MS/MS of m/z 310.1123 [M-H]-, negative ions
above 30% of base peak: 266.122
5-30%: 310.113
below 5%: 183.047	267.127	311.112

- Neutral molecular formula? C15H21NO4S
- Exercise: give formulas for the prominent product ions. 266.122 C14H20NO2S-
- SMILES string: CC(C)c1ccc(S(=O)(=O)N2CCCC(C(=O)O)C2)cc1
- MS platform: Bruker timsTOF Pro 2
- Which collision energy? 20 eV
- Collision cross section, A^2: 180.2
